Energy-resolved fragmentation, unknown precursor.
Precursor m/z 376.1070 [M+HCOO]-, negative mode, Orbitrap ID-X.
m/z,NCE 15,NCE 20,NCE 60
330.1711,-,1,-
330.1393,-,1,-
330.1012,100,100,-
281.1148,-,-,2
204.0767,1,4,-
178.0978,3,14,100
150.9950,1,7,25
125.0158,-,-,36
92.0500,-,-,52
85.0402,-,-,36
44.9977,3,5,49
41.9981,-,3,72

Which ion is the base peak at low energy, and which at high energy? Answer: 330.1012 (C17H17ClN3O2-) and 178.0978 (C9H12N3O-), respectively.
Formula	C17H18ClN3O2
Smiles	Cc1ccc(C(=O)NCCNC(=O)Cc2ccc(Cl)cc2)cn1
